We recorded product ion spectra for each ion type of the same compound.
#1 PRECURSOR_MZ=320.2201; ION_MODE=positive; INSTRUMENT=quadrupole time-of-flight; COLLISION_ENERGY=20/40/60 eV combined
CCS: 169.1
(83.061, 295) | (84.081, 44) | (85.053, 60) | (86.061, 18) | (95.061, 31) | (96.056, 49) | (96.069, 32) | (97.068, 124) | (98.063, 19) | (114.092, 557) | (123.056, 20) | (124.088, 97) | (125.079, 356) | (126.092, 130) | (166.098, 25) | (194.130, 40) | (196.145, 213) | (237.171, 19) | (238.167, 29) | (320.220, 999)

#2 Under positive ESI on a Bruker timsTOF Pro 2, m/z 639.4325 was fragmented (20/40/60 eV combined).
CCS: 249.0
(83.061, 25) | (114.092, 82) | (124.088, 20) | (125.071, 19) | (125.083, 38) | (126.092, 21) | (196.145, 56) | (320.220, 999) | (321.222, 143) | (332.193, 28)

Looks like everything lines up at 319.2128 from 320.2201 as [M+H]+, 319.2126 from 639.4325 as [2M+H]+ neutral.
1. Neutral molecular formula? C15H25N7O
2. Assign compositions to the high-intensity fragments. from the [M+H]+ precursor, 196.145 C10H18N3O+, 126.092 C7H12NO+, 124.088 C6H10N3+, 114.092 C6H12NO+, 83.061 C4H7N2+
3. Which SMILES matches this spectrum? c1ncn(C)c1C1C(CNCc2cnnn2C)OCCN1CC
